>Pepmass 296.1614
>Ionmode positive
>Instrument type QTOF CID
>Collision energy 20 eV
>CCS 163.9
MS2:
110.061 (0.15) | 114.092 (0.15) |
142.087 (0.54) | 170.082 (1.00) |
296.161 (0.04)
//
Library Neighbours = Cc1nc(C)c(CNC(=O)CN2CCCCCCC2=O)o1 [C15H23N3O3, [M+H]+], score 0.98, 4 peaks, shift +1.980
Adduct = [M+H]+
Formula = C14H21N3O4
Rdbe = 6
Name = N-[(2-ethyl-1,3-oxazol-5-yl)methyl]-2-(3-hydroxy-2-oxoazepan-1-yl)acetamide
Smiles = CCc1ncc(CNC(=O)CN2CCCCC(O)C2=O)o1
